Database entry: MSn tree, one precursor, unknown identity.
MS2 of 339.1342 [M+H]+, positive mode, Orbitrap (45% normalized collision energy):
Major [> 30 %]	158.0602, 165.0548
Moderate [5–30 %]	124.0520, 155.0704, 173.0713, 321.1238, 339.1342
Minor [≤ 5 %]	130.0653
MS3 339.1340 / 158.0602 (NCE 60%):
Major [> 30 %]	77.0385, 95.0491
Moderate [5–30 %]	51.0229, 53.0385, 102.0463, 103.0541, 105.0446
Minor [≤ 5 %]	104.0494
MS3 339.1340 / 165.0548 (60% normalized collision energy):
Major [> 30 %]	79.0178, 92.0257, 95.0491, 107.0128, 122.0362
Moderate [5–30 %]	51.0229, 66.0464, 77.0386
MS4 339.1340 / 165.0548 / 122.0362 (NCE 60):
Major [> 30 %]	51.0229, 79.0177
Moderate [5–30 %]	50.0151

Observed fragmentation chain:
C19H19N2O4+, minus C9H11NO3 gives C10H8NO+
C19H19N2O4+, minus C10H10N2O gives C9H9O3+, minus C2H3O gives C7H6O2+
1. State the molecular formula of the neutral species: C19H18N2O4
2. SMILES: c1(OC)cc(OC)cc(C(=O)NCc2cncc(-c3ccco3)c2)c1
